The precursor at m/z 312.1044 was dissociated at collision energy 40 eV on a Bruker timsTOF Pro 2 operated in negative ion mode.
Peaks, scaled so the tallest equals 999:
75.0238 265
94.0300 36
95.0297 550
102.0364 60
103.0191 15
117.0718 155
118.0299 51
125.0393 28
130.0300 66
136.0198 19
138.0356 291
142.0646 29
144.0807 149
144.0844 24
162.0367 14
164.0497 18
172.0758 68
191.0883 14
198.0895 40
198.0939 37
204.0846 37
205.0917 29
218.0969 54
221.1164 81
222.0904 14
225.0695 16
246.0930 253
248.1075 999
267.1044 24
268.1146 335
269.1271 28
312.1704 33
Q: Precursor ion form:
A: [M-H]-
Q: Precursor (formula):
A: C18H15FNO3-
Q: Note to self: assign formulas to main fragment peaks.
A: 268.1146 C17H15FNO-, 248.1075 C17H14NO-, 95.0297 C6H4F-
Q: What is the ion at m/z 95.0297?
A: C6H4F-
Q: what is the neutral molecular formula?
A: C18H16FNO3
Q: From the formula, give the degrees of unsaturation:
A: 11
Q: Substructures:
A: carboxylic acid; amide; benzene ring; aryl fluoride
Q: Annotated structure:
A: Cc1ccc2c(c1)CN(C(=O)c1cc(F)cc(C(=O)O)c1)CC2
Q: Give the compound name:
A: 3-fluoro-5-(7-methyl-1,2,3,4-tetrahydroisoquinoline-2-carbonyl)benzoic acid
